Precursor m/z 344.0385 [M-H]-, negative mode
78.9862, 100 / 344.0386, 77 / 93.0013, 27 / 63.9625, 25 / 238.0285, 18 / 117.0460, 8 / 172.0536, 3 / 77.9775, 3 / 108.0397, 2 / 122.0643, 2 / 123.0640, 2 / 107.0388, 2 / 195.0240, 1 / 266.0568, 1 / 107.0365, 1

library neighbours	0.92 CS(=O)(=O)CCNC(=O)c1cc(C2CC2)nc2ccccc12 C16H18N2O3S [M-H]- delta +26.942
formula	C12H15N3O5S2
smiles	CS(=O)(=O)CCNC(=O)c1nc(S(C)(=O)=O)n2ccccc12
name	3-methanesulfonyl-N-(2-methanesulfonylethyl)imidazo[1,5-a]pyridine-1-carboxamide
instrument	Bruker timsTOF Pro 2
collision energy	20/40/60 eV combined
ccs	179.0
